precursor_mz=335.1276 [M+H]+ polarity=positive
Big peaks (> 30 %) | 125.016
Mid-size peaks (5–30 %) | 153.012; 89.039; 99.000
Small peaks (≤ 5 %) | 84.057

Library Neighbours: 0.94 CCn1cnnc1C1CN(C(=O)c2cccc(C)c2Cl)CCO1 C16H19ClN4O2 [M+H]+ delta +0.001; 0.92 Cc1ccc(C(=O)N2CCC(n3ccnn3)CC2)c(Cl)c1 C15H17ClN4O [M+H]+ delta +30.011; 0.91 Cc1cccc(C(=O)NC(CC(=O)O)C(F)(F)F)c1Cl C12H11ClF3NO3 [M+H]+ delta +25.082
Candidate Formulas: C21H18O4 (-0.6 ppm), C16H19ClN4O2 (+2.0 ppm), C15H19N4O3P (+2.5 ppm), C14H18N6O2S (-2.6 ppm); 74 CHNOPSFCl formulas within 10 ppm
Formula: C16H19ClN4O2
Rdbe: 9
Smiles: COC1CC(c2nncn2C)N(C(=O)c2cccc(Cl)c2C)C1
Instrument: Bruker timsTOF Pro 2
Collision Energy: 60 eV
Ccs: 178.3
